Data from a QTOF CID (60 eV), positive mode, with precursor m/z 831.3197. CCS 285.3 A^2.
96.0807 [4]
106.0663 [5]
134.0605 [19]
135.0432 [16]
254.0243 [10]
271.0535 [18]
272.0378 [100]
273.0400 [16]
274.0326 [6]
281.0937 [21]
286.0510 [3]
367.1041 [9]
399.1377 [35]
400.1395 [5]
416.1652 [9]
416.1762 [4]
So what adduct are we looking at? [2M+H]+
Which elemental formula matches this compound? C21H25N3O4S
Anyone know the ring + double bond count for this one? 11
Detected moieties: amide; alcohol; methoxy; thioether; benzene ring; pyridine; pyrrolidine
Structural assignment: COCC1(CO)CCN(C(=O)c2cccnc2SCc2ccc(C(N)=O)cc2)C1
